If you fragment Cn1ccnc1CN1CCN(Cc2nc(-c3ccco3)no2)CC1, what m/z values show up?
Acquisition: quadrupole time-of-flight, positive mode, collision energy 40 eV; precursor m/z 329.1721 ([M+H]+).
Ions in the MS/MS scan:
82.065,"4";
83.060,"5";
84.068,"5";
95.061,"100";
97.076,"7";
98.084,"15";
111.092,"41";
121.039,"4";
136.087,"4";
219.125,"4";
247.119,"5"
